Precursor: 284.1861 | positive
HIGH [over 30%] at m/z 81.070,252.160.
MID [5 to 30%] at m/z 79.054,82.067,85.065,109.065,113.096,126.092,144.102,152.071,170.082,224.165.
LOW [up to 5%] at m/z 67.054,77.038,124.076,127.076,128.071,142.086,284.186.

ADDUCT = [M+H]+
FORMULA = C15H25NO4
SMILES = C1CCCC(OC)(C(=O)N2CCC(CC(=O)O)CC2)C1
INSTRUMENT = Bruker timsTOF Pro 2
COLLISION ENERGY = 20/40/60 eV combined
CCS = 166.4
